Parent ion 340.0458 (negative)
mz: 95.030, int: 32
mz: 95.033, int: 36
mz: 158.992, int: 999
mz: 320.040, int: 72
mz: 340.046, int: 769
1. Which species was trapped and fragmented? [M-H]-
2. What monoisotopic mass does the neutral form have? 341.0533
3. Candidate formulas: C15H13F2NO4S (-0.8 ppm), C8H19ClF2N3O3PS (-3.1 ppm), C13H12F5NO2S (+6.4 ppm); 96 CHNOPSFCl formulas within 10 ppm
4. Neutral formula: C15H13F2NO4S
5. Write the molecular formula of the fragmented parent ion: C15H12F2NO4S-
6. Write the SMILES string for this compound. O=S(=O)(NCc1ccc2c(c1)OCCO2)c1ccc(F)cc1F
7. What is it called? N-[(2,3-dihydro-1,4-benzodioxin-6-yl)methyl]-2,4-difluorobenzene-1-sulfonamide
8. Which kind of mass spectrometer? Bruker timsTOF Pro 2
9. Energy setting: 20 eV
10. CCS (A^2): 174.5
